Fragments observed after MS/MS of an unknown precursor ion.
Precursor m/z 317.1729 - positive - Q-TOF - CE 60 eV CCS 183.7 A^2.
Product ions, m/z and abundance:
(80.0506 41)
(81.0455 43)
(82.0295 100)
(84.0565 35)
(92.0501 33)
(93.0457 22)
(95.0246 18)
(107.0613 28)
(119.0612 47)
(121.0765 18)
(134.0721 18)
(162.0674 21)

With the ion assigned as [M+H]+, the free molecule has mass 317.1729 - 1.0073 = 316.1656.
Within 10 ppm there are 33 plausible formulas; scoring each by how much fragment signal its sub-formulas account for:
C12H21FN6O3 -0.9 ppm, 95%
C13H25N4O3P -2.5 ppm, 95%
C15H20N6O2 +2.7 ppm, 100%
C14H24N2O6 +6.9 ppm, 84%
C12H24N6O2S -8.0 ppm, 95%
On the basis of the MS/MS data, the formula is C15H20N6O2 (+2.7 ppm; 9 rings and double bonds).
Going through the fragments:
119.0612 C7H7N2+, loss of C8H14N4O2
107.0613 C6H7N2+, loss of C9H14N4O2
93.0457 C5H5N2+, loss of C10H16N4O2
92.0501 C6H6N+, loss of C9H15N5O2
84.0565 C3H6N3+, loss of C12H15N3O2
82.0295 C4H4NO+, loss of C11H17N5O
81.0455 C4H5N2+, loss of C11H16N4O2
Cleavage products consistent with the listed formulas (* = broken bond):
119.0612 *c1cnn(CC2CC2)c1
84.0565 *c1cnnn1C
82.0295 *NC1CCOC1*
81.0455 *Cn1cc(*)cn1
Confirmed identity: N-[(2R,3S)-2-[1-(cyclopropylmethyl)-1H-pyrazol-4-yl]oxolan-3-yl]-1-methyl-1H-1,2,3-triazole-5-carboxamide, C15H20N6O2, c1(C2OCCC2NC(=O)c2cnnn2C)cnn(CC2CC2)c1
